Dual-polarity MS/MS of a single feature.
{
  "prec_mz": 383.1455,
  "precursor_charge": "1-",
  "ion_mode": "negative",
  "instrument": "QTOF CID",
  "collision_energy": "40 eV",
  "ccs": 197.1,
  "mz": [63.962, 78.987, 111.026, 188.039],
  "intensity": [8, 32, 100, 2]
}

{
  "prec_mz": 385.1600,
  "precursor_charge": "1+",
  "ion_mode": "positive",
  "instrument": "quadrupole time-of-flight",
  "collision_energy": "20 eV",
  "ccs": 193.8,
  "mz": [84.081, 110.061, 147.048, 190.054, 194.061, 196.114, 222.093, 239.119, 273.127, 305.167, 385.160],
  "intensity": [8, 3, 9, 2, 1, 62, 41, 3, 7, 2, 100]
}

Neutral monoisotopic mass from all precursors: 384.1528 from 383.1455 as [M-H]-, 384.1527 from 385.1600 as [M+H]+.
Formula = C18H25FN2O4S
Fragments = from the [M-H]- precursor, 111.026 C6H4FO-, 78.987 CH3O2S-, 63.962 O2S-
Smiles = CS(=O)(=O)CC1(CNC(=O)N2CCC(Oc3ccc(F)cc3)CC2)CC1
